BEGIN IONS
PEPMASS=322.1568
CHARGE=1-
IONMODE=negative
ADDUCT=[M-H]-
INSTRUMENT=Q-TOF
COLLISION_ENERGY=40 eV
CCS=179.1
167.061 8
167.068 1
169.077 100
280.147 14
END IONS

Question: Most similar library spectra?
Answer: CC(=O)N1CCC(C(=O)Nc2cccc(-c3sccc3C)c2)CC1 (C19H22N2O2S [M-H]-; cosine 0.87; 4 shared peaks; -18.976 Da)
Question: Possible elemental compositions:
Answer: C19H21N3O2 (+2.2 ppm), C9H19F2N9O2 (+3.4 ppm), C14H19F2N7 (-9.0 ppm), C12H26N3O5P (+9.5 ppm), C17H20F3N3 (+9.7 ppm); 28 CHNOPSFCl formulas within 10 ppm
Question: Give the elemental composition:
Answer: C19H21N3O2
Question: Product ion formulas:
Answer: 280.147 C17H18N3O-; 169.077 C11H9N2-; 167.061 C11H7N2-
Question: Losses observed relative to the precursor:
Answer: C2H2O (ketene) to 280.147
Question: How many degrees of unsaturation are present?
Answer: 11
Question: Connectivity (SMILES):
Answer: c1ccc(-c2cccnc2NC(=O)C2CCCN(C(C)=O)C2)cc1
